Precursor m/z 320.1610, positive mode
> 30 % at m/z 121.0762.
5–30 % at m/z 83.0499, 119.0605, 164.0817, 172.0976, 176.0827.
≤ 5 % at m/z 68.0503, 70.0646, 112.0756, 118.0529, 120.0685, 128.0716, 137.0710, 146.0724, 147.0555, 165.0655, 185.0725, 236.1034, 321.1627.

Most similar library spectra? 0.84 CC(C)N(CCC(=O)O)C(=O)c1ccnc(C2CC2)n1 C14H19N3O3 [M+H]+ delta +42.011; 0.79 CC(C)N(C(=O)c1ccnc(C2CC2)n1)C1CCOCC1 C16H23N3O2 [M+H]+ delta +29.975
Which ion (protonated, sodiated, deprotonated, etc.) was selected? [M+H]+
Exact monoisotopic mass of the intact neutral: 319.1532
Possible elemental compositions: C11H24F3N3O2S (-1.3 ppm), C16H21N3O4 (+1.6 ppm), C11H22ClN7O2 (+4.3 ppm), C11H21F4N3O3 (+5.7 ppm), C13H25N3O4S (-8.9 ppm); 30 CHNOPSFCl formulas within 10 ppm
Formula: C16H21N3O4
Formula, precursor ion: C16H22N3O4+
double_bond_equivalents: 8
Which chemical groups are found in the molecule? carboxylic acid; amide; pyrimidine
Structure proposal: O=C(O)CCN(C(=O)c1ccnc(C2CC2)n1)C1CCOCC1
MS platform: Bruker timsTOF Pro 2
Collision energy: 40 eV
CCS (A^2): 178.5
